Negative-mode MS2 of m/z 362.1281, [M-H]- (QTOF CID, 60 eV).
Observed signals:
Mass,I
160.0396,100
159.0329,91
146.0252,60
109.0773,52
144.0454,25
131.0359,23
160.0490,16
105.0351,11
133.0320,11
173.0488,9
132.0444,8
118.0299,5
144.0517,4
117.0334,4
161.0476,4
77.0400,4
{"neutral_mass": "363.1350", "formula": "C18H22ClN3O3", "groups": "amide; phenol; benzene ring; morpholine; pyrazole; aryl chloride", "name": "2-(2-chloro-4-hydroxyphenyl)-1-[3-(1,3,5-trimethyl-1H-pyrazol-4-yl)morpholin-4-yl]ethan-1-one", "smiles": "Cc1nn(C)c(C)c1C1COCCN1C(=O)Cc1ccc(O)cc1Cl"}
